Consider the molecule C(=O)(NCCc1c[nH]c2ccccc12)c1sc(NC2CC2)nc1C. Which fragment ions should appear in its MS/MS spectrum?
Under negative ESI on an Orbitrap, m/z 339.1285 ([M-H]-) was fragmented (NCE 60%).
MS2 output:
strong (>30%): 41.9979 [CNO-] 70.9953 112.0091 [C4H4N2S-] 81.0450
medium (5-30%): 69.9875 159.0914 [C10H11N2-] 153.0479 [C7H9N2S-] 98.0061 [C4H4NS-]
